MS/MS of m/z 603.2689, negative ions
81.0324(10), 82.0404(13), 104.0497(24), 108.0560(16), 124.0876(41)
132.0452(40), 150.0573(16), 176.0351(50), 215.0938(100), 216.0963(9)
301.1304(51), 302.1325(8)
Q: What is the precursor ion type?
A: [2M-H]-
Q: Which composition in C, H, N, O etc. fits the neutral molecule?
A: C15H18N4O3
Q: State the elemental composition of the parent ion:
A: C30H35N8O6-
Q: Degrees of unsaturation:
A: 9
Q: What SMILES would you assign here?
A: CC(C)n1cc(NC(=O)NCc2cccc(C(=O)O)c2)cn1
Q: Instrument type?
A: Bruker timsTOF Pro 2
Q: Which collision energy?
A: 60 eV
Q: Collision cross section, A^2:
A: 247.3
